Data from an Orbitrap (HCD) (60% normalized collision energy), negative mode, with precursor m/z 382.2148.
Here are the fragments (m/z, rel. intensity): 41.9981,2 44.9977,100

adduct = [M+HCOO]-
neutral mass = 337.2166
precursor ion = C19H29FN3O4-
formula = C18H28FN3O2
rdbe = 6
groups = alcohol; tertiary amine; urea; benzene ring; piperidine; aryl fluoride
smiles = C(C)N1CCCCC1CNC(=O)NCC(CO)c1ccc(F)cc1
